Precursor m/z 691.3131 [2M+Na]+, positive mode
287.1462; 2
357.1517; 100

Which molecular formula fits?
C14H21F3N4O2
Formula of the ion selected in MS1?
C28H42F6N8NaO4+
MS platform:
Bruker timsTOF Pro 2
Collision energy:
20/40/60 eV combined
CCS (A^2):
261.1
